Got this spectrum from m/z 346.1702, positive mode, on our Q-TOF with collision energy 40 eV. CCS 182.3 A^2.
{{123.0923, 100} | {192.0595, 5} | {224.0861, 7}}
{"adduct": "[M+H]+", "neutral_mass": "345.1623", "candidate_formulas": "C9H25ClFN9S (+0.9 ppm), C14H24FN5O2S (-1.6 ppm), C17H23N5OS (+1.7 ppm), C13H25F2NO7 (+8.7 ppm), C14H19N9O2 (-9.4 ppm); 45 CHNOPSFCl formulas within 10 ppm", "formula": "C17H23N5OS", "precursor_ion": "C17H24N5OS+", "smiles": "c1(C)nn(C)c(C)c1CN(CCOC)c1ncnc2scc(C)c12", "name": "N-(2-methoxyethyl)-5-methyl-N-[(1,3,5-trimethyl-1H-pyrazol-4-yl)methyl]thieno[2,3-d]pyrimidin-4-amine"}
